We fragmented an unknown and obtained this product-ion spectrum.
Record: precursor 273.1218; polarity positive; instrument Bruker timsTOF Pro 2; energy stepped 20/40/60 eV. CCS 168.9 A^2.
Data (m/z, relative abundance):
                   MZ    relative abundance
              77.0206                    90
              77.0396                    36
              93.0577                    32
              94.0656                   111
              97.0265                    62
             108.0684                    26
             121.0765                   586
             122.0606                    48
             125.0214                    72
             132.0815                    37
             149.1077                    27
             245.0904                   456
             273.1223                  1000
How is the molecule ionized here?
[M+H]+
Monoisotopic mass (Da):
272.1136
Ion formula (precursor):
C13H16F3N2O+
Can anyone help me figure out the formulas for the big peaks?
245.0904 C11H12F3N2O+, 125.0214 C4H4F3O+, 121.0765 C7H9N2+, 97.0265 C3H4F3+, 93.0577 C6H7N+, 77.0206 C3H3F2+
Determine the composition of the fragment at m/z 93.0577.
C6H7N+
Losses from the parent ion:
C2H4 (ethylene) to 245.0904
Molecular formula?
C13H15F3N2O
Total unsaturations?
6
Groups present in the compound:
amide; aniline nitrogen; benzene ring; trifluoromethyl
Top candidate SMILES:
c1(NC(=O)CCC(F)(F)F)ccc2c(c1)CCCN2
